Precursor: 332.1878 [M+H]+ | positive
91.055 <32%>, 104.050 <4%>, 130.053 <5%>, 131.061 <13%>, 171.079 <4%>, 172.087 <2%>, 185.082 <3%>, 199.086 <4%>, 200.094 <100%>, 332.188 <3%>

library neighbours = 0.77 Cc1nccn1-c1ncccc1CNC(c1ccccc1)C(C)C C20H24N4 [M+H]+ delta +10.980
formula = C20H21N5
fragments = 200.094 C10H10N5+; 199.086 C10H9N5+; 104.050 C7H6N+; 91.055 C7H7+
rdbe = 13
smiles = c1ccc(C(CCC)Nc2nn3c(C)nnc3c3ccccc23)cc1
instrument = Bruker timsTOF Pro 2
collision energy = 40 eV
ccs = 183.8
